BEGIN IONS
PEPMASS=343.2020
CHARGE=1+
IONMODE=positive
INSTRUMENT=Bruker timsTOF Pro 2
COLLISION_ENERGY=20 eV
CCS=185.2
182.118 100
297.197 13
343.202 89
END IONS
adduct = [M+H]+
formula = C20H26N2O3
neutral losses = CH2O2 (formic acid (or H2O + CO)) to 297.197
smiles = CC1Cc2ccccc2N1C(=O)CN1C(C(=O)O)CC2CCCCC21
